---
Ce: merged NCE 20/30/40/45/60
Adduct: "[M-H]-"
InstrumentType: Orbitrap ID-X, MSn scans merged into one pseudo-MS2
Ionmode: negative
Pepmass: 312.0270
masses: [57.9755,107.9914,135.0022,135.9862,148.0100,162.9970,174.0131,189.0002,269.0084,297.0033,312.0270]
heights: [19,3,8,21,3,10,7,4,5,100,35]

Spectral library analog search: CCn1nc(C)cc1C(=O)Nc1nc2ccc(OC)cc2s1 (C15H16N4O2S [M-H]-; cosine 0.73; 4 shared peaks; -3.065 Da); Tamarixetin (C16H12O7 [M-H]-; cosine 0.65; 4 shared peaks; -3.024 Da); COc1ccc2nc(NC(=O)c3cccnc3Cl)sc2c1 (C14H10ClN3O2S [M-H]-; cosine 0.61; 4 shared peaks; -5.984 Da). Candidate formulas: C12H7ClF3N5 (+0.2 ppm), C15H11N3OS2 (-0.2 ppm), C6H11F4N3O5S (-4.1 ppm); 35 CHNOPSFCl formulas within 5 ppm. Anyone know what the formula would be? C15H11N3OS2. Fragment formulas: 297.0033 C14H7N3OS2-, 162.9970 C7H3N2OS-, 135.0022 C6H3N2S-. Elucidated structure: COc1ccc2nc(Nc3nc4ccccc4s3)sc2c1.
